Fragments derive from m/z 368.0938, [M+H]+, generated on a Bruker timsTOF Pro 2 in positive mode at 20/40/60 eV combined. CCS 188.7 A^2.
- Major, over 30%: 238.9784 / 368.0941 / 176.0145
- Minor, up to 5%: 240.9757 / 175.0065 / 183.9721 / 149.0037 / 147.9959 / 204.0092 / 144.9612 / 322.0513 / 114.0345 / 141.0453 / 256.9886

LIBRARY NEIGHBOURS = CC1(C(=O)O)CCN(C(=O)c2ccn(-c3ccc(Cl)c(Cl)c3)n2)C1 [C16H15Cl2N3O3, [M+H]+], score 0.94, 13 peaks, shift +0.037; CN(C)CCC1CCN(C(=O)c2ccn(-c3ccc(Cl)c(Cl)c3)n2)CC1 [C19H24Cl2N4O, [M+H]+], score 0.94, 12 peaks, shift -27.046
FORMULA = C17H19Cl2N3O2
FRAGMENTS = 238.9784 C10H5Cl2N2O+
SMILES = CCOCC1CCN(C(=O)c2ccn(-c3ccc(Cl)c(Cl)c3)n2)C1
